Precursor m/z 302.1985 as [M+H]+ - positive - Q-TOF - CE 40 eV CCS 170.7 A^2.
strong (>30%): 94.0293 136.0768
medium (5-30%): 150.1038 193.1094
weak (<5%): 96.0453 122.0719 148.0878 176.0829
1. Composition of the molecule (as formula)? C16H23N5O
2. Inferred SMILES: Cc1nc(C2CCCCN2C(=O)c2cccn2C(C)C)n[nH]1
3. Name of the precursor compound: 2-(5-methyl-1H-1,2,4-triazol-3-yl)-1-[1-(propan-2-yl)-1H-pyrrole-2-carbonyl]piperidine
